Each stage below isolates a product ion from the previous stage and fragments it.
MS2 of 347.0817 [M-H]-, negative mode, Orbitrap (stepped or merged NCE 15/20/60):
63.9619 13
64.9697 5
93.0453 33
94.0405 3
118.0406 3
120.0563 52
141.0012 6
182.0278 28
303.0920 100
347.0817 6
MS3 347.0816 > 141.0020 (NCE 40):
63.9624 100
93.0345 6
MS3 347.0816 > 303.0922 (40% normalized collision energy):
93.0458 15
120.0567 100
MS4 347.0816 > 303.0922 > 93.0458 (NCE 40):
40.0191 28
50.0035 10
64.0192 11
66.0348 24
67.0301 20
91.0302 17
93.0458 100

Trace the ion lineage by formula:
C15H15N4O4S- -(C9H10N4O2)-> C6H5O2S-
C15H15N4O4S- -(CO2)-> C14H15N4O2S- -(C9H10N2O2S)-> C5H5N2-
FORMULA: C15H16N4O4S
SMILES: n1ccnc(N2CCN(S(=O)(=O)c3ccccc3C(=O)O)CC2)c1
